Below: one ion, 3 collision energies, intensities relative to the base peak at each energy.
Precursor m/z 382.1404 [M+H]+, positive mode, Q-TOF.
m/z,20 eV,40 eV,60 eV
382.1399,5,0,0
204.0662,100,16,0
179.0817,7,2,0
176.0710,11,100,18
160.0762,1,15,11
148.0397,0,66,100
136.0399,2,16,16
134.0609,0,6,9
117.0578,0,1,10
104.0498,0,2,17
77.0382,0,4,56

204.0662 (C11H10NO3+) is most intense at low collision energy but is overtaken by 148.0397 (C8H6NO2+) at high collision energy.
Q: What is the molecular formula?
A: C20H19N3O5
Q: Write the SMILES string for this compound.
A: NC(=O)C1CN(C(=O)CCCn2c(=O)oc3ccccc32)c2ccccc2O1
